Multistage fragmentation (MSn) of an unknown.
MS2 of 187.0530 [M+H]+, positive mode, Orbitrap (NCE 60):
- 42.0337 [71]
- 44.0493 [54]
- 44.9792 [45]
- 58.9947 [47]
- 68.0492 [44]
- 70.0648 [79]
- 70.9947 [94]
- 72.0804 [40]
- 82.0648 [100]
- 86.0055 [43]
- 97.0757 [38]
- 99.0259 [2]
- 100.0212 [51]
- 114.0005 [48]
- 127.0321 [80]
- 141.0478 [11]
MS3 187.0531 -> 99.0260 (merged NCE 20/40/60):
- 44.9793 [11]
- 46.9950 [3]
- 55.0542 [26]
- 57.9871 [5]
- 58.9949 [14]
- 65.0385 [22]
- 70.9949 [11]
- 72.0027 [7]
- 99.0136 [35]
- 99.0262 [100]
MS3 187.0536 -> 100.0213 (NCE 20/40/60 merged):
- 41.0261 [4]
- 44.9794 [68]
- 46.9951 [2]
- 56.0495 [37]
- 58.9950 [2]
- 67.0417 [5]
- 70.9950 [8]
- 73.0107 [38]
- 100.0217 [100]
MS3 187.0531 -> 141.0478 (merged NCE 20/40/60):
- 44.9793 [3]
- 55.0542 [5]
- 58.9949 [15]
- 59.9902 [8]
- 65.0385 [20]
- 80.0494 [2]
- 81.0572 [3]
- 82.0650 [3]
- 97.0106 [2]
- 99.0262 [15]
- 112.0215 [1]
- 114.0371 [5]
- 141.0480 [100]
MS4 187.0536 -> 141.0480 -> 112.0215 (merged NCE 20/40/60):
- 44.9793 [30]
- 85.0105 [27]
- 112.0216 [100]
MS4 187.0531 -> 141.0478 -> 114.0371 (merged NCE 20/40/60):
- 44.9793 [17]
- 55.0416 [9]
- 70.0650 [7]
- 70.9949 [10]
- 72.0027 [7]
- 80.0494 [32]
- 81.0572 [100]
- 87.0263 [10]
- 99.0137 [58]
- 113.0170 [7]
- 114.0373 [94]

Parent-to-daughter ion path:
C7H11N2O2S+ -(C3H5NO2)-> C4H6NS+
C7H11N2O2S+ -(CH2O2)-> C6H9N2S+ -(CH3N)-> C5H6NS+
C7H11N2O2S+ -(CH2O2)-> C6H9N2S+ -(CHN)-> C5H8NS+
{"formula": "C7H10N2O2S", "smiles": "CN(C)C(C(=O)O)c1cscn1"}
